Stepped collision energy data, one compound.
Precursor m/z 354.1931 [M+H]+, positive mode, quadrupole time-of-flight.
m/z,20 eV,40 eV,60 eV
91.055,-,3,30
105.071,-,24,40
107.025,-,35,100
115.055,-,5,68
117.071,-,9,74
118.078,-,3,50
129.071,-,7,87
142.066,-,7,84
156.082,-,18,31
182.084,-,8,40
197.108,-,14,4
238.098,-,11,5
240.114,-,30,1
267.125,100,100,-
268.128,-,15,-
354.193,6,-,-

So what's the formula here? C19H23N5O2
Translate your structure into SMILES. c1cc(C(CNc2ncnc3onc(C)c23)N2CCOCC2)ccc1C
